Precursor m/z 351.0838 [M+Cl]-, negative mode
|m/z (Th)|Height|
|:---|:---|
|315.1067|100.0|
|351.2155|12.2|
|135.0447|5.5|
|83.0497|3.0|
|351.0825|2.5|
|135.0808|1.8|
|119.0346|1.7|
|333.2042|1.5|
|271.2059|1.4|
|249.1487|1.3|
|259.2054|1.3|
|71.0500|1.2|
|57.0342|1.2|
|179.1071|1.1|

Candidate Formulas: C15H21FO4S (-0.2 ppm), C14H20O8 (-4.5 ppm), C10H16F4N4O3 (-4.6 ppm); 27 CHNOPSFCl formulas within 5 ppm
Formula: C14H20O8
Rdbe: 5
Np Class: Shikimates and Phenylpropanoids; Phenylethanoids (C6-C2)
Smiles: c1cc(O)c(O)cc1CCOC1OC(CO)C(O)C(O)C1O
Name: dopaol beta-D-glucoside
Reported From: Sargentodoxa cuneata, Marchantia polymorpha, Aconitum napellus and others
Instrument: Orbitrap ID-X
Collision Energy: NCE 20
